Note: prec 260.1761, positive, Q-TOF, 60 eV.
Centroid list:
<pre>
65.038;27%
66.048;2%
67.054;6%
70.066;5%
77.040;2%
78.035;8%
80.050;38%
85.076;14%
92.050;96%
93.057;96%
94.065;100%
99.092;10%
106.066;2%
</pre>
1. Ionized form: [M+H]+
2. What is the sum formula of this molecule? C15H21N3O
3. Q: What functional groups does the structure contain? amide; tertiary amine; pyridine; piperazine
4. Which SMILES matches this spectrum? C1CN(Cc2cccnc2)CCN1C(=O)C1CCC1
